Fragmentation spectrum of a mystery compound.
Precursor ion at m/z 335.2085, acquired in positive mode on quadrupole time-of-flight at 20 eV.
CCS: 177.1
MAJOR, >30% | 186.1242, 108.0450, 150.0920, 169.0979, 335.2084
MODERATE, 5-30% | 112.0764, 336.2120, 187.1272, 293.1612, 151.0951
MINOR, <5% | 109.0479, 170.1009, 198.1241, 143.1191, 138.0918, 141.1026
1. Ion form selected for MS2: [M+H]+
2. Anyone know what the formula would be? C17H26N4O3
3. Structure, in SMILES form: C1CN(C(=O)NCc2ccc(OC(C)C)nc2)CCC1C(=O)NC
